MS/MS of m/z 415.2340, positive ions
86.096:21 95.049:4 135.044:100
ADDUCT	[M+H]+
FORMULA	C22H30N4O4
FRAGMENTS	95.049 C6H7O+; 86.096 C5H12N+
DIAGNOSTIC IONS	86.096 = leucine/isoleucine immonium
GROUPS	amide, methoxy, benzene ring, piperidine
SMILES	CCC(C)C(NC(C)=O)C(=O)N1CCC(c2noc(-c3ccccc3OC)n2)CC1
INSTRUMENT	Orbitrap ID-X
COLLISION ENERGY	60% (normalized)
